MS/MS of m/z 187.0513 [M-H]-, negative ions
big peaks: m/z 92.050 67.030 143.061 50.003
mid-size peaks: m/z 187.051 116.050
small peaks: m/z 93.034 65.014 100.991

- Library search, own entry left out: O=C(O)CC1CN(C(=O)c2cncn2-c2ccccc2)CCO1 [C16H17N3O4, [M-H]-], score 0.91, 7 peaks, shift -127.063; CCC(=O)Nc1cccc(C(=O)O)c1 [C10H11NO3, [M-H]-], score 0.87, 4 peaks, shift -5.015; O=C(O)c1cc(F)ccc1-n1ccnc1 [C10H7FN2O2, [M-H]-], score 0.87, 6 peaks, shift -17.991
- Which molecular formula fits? C10H8N2O2
- Best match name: 3-(1H-imidazol-1-yl)benzoic acid
- Suggested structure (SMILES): O=C(O)c1cccc(-n2ccnc2)c1
- Which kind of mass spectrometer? Orbitrap ID-X, MSn scans merged into one pseudo-MS2
- Which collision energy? merged NCE 20/30/40/60
